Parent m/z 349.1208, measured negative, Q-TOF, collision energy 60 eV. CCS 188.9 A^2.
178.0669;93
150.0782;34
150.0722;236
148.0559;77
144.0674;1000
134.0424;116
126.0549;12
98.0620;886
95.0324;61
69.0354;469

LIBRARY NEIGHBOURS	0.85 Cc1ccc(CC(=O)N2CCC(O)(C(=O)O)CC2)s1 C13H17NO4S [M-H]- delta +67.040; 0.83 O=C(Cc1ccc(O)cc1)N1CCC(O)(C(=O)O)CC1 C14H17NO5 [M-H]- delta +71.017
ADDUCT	[M-H]-
NEUTRAL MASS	350.1278
FORMULA	C17H19FN2O5
FRAGMENTS	144.0674 C6H10NO3-; 98.0620 C5H8NO-; 69.0354 C4H5O-
SMILES	O=C(C1CCN(c2ccc(F)cc2)C1=O)N1CCC(O)(C(=O)O)CC1
